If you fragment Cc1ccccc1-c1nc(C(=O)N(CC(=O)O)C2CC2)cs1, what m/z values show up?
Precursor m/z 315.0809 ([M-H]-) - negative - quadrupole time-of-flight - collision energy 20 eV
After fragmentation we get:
m/z:
97.0115,154.0330,174.0383,188.0532,214.0703,271.0908,297.0697,315.0806
int:
8,100,2,5,5,83,19,75
